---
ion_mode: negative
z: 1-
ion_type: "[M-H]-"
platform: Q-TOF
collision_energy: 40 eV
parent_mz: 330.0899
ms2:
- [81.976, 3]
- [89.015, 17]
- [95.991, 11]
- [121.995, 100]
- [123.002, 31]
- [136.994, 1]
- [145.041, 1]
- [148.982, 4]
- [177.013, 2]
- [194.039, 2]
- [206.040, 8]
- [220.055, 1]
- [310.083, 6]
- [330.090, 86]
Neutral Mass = 331.0966
Formula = C14H16F3N3OS
Smiles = N#Cc1ccsc1NC(=O)CCN1CCCC(C(F)(F)F)C1
